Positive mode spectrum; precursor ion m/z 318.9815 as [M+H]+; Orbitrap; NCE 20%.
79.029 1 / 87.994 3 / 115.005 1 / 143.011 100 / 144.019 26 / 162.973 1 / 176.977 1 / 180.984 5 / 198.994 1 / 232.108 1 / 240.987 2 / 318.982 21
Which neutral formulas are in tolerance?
C10H8Cl2N4O2S (-0.9 ppm), C6H6ClF3N6S2 (+2.0 ppm), C8H12ClO7PS (+3.9 ppm), C13H6ClF3O2S (+4.1 ppm); 41 CHNOPSFCl formulas within 5 ppm
Which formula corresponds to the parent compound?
C10H8Cl2N4O2S
Write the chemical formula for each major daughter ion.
143.011 C4H4ClN4+
Proposed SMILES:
O=S(=O)(NNc1ccc(Cl)nn1)c1ccc(Cl)cc1
